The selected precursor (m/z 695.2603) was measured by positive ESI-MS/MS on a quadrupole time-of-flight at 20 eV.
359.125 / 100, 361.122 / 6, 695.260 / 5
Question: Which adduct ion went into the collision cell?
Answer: [2M+Na]+
Question: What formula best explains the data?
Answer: C16H21ClN4O2
Question: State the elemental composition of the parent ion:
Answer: C32H42Cl2N8NaO4+
